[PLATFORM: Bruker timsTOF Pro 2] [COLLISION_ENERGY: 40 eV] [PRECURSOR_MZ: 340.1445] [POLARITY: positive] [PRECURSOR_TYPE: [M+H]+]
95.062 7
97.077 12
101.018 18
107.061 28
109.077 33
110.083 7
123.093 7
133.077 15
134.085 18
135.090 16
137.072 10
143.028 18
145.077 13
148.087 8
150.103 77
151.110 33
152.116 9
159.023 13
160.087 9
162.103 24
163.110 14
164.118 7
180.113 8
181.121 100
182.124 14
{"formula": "C14H21N5O3S", "groups": "sulfonamide; imidazole; pyrazole", "smiles": "CCn1cc(C2OCCC2NS(=O)(=O)c2cn(C)c(C)n2)cn1"}
